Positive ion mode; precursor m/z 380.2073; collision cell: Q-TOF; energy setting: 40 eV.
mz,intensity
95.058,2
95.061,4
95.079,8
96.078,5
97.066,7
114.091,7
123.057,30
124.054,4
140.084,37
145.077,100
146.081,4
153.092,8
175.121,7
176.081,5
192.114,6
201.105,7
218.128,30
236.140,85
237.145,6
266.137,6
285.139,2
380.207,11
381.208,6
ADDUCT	[M+H]+
FORMULA	C21H25N5O2
SMILES	Cn1cncc1CC(=O)NC1CC(Cn2ccnc2-c2ccccc2)CC1O
